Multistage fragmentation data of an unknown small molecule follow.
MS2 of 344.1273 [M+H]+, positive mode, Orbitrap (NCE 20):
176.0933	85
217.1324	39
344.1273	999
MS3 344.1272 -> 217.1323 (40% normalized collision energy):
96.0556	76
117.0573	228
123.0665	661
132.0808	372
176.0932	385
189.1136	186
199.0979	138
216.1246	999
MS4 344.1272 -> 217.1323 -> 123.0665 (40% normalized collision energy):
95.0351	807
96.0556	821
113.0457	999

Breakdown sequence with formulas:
C17H19ClN5O+ -(C6H4ClO)-> C11H15N5+
{"formula": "C17H18ClN5O", "smiles": "CCc1cc(N2CCC(Oc3ccc(Cl)cc3)C2)n2ncnc2n1", "name": "3-(4-chlorophenoxy)-1-{5-ethyl-[1,2,4]triazolo[1,5-a]pyrimidin-7-yl}pyrrolidine"}
